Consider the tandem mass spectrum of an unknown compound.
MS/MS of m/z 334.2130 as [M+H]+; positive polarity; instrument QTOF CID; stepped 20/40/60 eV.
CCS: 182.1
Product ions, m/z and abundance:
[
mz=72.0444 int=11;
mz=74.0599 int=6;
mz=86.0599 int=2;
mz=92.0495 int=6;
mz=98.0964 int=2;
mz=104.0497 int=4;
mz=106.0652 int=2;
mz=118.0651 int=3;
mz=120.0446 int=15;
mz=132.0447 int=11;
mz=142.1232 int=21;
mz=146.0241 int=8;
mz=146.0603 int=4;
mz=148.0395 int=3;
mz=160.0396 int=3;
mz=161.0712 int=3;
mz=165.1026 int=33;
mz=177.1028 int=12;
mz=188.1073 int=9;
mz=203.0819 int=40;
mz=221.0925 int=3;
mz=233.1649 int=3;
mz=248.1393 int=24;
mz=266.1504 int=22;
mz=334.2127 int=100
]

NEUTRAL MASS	333.2052
PRECURSOR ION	C18H28N3O3+
FRAGMENTS	248.1393 C13H18N3O2+; 203.0819 C11H11N2O2+; 165.1026 C9H13N2O+
FORMULA	C18H27N3O3
SMILES	CCC1(C)COCCN1CC(=O)Nc1cccc(C(=O)N(C)C)c1
